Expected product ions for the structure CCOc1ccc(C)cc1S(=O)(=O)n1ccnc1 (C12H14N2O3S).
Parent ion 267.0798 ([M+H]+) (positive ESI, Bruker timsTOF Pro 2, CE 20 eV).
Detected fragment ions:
- (155.0166, 100%) = C7H7O2S+
- (127.0215, 9%) = C6H7OS+
- (157.0131, 6%)
- (199.0428, 5%) = C9H11O3S+
- (267.0806, 4%) = C12H15N2O3S+
- (153.0374, 4%) = C8H9OS+
- (181.0323, 4%) = C9H9O2S+
Collision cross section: 156.2
